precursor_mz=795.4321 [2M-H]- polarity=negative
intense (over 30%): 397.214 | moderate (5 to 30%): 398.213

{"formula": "C23H30N2O4", "precursor_ion": "C46H59N4O8-", "fragments": "397.214 C23H29N2O4-", "instrument": "Bruker timsTOF Pro 2", "collision_energy": "20 eV", "ccs": "277.4"}
